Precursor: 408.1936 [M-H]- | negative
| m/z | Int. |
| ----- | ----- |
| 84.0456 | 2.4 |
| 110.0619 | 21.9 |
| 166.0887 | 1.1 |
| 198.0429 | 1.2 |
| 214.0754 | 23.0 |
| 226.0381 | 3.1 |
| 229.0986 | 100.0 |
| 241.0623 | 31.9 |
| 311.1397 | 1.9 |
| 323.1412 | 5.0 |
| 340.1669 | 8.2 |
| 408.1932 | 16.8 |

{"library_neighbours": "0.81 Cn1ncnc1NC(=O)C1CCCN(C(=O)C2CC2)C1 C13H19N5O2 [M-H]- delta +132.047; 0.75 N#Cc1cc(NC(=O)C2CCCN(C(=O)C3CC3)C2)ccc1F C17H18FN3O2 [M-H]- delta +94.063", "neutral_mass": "409.2002", "candidate_formulas": "C24H23N7 (-1.5 ppm), C23H27N3O4 (+1.8 ppm), C19H33ClFNO5 (-5.5 ppm), C20H37Cl2NOS (+8.8 ppm); 89 CHNOPSFCl formulas within 10 ppm", "formula": "C23H27N3O4", "rdbe": "12", "smiles": "COc1cc(OC)cc(-c2cccc(NC(=O)C3CCCN(C(=O)C4CC4)C3)n2)c1", "instrument": "Bruker timsTOF Pro 2", "collision_energy": "40 eV", "ccs": "208.3"}
